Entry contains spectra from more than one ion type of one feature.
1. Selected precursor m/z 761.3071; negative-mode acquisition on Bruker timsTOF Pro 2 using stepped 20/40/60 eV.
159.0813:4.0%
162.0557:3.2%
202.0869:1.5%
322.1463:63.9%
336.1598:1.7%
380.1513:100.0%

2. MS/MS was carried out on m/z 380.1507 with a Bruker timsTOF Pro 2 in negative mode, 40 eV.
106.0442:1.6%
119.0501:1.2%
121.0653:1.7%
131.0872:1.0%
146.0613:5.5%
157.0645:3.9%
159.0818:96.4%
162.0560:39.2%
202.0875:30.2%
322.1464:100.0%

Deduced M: 381.1572 from 761.3071 as [2M-H]-; 381.1580 from 380.1507 as [M-H]-.
Question: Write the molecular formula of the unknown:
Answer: C22H23NO5
Question: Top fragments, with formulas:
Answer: from the [M-H]- precursor, 322.1464 C20H20NO3-; 202.0875 C12H12NO2-; 162.0560 C9H8NO2-; 159.0818 C11H11O-; 146.0613 C9H8NO-
Question: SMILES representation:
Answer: C(CNC(=O)c1oc2c(C)ccc(C)c2c1C)c1ccc(OCC(=O)O)cc1
